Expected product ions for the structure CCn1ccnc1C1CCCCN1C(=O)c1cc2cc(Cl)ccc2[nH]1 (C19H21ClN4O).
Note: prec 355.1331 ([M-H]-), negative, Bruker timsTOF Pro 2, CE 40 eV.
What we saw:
355.132 100 [C19H20ClN4O-] / 150.011 67 [C8H5ClN-] / 149.004 53 [C8H4ClN-] / 259.064 51 [C14H12ClN2O-] / 327.102 22 [C17H16ClN4O-] / 193.017 17 [C9H6ClN2O-] / 176.082 4 [C9H10N3O-] / 176.998 4 / 150.103 3 [C8H12N3-] / 204.022 3 [C11H7ClNO-] / 114.033 3 [C8H4N-] / 95.061 2 [C5H7N2-] / 178.005 2 [C9H5ClNO-] / 231.033 2 [C12H8ClN2O-]
